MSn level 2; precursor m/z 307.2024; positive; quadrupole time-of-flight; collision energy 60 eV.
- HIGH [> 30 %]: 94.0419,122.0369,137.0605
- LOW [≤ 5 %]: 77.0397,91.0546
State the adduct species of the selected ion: [M+H]+
Enter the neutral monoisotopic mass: 306.1943
Proposed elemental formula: C17H26N2O3
Formula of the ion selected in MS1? C17H27N2O3+
Sum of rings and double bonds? 6
Compound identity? 2-methoxy-4-{[4-(oxan-4-yl)piperazin-1-yl]methyl}phenol
2D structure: COc1cc(CN2CCN(C3CCOCC3)CC2)ccc1O
